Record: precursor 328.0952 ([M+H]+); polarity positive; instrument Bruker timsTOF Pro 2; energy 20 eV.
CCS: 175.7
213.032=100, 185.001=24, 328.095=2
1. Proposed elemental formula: C15H18ClNO5
2. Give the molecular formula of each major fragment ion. 213.032 C10H10ClO3+, 185.001 C8H6ClO3+
3. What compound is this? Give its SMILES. CCOc1c(Cl)cc(C(=O)N2CCCC2C(=O)O)cc1OC
